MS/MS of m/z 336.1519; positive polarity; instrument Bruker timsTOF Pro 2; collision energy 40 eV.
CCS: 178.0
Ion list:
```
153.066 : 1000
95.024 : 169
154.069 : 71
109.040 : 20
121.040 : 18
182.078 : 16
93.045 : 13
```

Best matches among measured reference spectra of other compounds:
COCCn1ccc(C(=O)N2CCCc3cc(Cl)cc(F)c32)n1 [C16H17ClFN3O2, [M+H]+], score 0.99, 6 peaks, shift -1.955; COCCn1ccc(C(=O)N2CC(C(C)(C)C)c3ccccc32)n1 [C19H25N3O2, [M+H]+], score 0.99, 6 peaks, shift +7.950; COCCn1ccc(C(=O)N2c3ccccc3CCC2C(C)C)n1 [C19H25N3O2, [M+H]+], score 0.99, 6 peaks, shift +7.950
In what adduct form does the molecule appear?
[M+H]+
What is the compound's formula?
C17H19F2N3O2
Give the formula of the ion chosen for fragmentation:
C17H20F2N3O2+
Putative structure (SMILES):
COCCn1ccc(C(=O)N2CCC(c3c(F)cccc3F)C2)n1
Proper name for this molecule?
3-[3-(2,6-difluorophenyl)pyrrolidine-1-carbonyl]-1-(2-methoxyethyl)-1H-pyrazole
